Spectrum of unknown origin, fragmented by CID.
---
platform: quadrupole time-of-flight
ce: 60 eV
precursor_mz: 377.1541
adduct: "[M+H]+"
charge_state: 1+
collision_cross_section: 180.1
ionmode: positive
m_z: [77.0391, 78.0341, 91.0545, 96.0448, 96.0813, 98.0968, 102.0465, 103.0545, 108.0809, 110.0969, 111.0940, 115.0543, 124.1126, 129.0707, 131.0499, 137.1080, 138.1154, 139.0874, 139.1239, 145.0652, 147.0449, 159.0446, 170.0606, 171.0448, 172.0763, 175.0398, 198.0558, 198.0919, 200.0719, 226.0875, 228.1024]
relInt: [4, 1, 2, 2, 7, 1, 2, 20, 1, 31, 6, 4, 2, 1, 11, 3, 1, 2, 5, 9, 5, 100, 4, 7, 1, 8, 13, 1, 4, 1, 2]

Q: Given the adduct [M+H]+, what is the neutral mass? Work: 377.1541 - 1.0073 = 376.1468 Da.
The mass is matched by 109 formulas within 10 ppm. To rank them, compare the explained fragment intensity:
C19H22ClFN4O +0.5 ppm, 98%
C18H22FN4O2P +1.0 ppm, 98%
C17H18F2N6O2 +2.4 ppm, 98%
C19H24N2O4S +3.0 ppm, 98%
C17H21FN6OS -3.5 ppm, 98%
Candidates C19H24N2O4S and C17H18F2N6O2 share identical fragment coverage; final call C19H24N2O4S (+3.0 ppm, RDBE 9).
Consistent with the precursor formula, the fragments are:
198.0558 C12H8NO2+, loss of C7H17NO2S
159.0446 C10H7O2+, loss of C9H18N2O2S
131.0499 C9H7O+, loss of C10H18N2O3S
110.0969 C7H12N+, loss of C12H13NO4S
103.0545 C8H7+, loss of C11H18N2O4S
Hit: 1'-[3-(methanesulfonylmethyl)-1-benzofuran-2-carbonyl]-1,3'-bipyrrolidine, C19H24N2O4S, CS(=O)(=O)Cc1c(C(=O)N2CCC(N3CCCC3)C2)oc2ccccc12
Stereochemistry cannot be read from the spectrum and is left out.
